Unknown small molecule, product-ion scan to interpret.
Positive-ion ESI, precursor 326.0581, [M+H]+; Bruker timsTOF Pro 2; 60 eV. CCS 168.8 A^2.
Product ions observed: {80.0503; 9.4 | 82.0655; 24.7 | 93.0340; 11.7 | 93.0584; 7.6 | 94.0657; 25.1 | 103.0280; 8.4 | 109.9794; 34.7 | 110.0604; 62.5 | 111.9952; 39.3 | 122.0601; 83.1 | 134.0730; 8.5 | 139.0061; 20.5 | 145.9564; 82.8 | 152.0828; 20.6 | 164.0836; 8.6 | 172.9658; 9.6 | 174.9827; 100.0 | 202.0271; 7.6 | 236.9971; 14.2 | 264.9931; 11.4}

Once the [M+H]+ adduct is accounted for, M = 326.0581 - 1.0073 = 325.0508 Da.
Candidates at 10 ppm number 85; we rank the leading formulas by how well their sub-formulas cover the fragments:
C8H10ClF2N7O3 +2.0 ppm, 100%
C10H12N7O2PS -0.8 ppm, 98%
C13H13Cl2N5O +3.4 ppm, 98%
Tie-break: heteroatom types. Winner C13H13Cl2N5O (+3.4 ppm, RDBE 9); runner-up C8H10ClF2N7O3 needs more element kinds.
Observed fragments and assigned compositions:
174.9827 C6H5Cl2N2+, loss of C7H9N3O
152.0828 C7H10N3O+, loss of C6H4Cl2N2
145.9564 C5H2Cl2N+, loss of C8H12N4O
111.9952 C5H3ClN+, loss of C8H11ClN4O
109.9794 C5HClN+, loss of C8H13ClN4O
It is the C13H13Cl2N5O compound drawn as Nc1nc(O)cc(C2CCN(c3ncc(Cl)cc3Cl)C2)n1.
